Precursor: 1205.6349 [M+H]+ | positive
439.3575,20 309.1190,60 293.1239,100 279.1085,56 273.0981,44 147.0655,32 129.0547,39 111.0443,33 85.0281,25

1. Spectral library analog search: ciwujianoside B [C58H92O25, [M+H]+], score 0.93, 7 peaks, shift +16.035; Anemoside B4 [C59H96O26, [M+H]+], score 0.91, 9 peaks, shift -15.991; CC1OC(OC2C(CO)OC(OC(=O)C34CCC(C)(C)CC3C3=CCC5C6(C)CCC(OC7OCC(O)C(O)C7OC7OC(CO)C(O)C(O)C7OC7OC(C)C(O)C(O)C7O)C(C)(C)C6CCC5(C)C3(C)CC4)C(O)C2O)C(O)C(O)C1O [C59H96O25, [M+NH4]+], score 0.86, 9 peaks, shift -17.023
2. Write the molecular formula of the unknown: C59H96O25
3. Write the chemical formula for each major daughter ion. 309.1190 C12H21O9+; 293.1239 C12H21O8+; 279.1085 C11H19O8+; 273.0981 C12H17O7+; 147.0655 C6H11O4+; 129.0547 C6H9O3+; 111.0443 C6H7O2+; 85.0281 C4H5O2+
4. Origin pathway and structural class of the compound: Terpenoids > Triterpenoids > Lupane triterpenoids
5. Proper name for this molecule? Cussosaponin C
6. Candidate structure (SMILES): C=C(C)C1CCC2(C(=O)OC3OC(COC4OC(CO)C(OC5OC(C)C(O)C(O)C5O)C(O)C4O)C(O)C(O)C3O)CCC3(C)C(CCC4C5(C)CCC(OC6OCC(O)C(O)C6OC6OC(C)C(O)C(O)C6O)C(C)(C)C5CCC43C)C12
7. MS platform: Orbitrap ID-X
8. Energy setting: NCE 15
